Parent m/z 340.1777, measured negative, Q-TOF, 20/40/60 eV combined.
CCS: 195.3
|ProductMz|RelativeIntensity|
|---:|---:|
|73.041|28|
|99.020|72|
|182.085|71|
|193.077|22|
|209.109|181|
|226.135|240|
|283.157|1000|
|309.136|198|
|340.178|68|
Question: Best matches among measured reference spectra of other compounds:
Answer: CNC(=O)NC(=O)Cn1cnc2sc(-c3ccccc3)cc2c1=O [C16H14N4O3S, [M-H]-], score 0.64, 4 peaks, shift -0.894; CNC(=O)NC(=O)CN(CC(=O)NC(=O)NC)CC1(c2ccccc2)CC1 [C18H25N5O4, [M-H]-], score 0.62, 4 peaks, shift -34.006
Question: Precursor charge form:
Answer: [M-H]-
Question: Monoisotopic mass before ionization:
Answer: 341.1852
Question: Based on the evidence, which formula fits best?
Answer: C18H23N5O2
Question: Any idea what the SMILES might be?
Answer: CNC(=O)NCC(=O)N1CCCCC1c1nc(-c2ccccc2)c[nH]1
